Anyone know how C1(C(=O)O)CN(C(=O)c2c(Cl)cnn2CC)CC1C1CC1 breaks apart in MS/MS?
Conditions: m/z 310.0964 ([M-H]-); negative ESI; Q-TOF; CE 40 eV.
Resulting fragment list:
             m/z (Th)    relative abundance                 label
              72.9732                  0.13
              73.9813                  0.10
             100.9917                  1.00             C3H2ClN2-
             102.0123                  0.27
             129.0231                  0.14             C5H6ClN2-
Collision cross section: 171.8
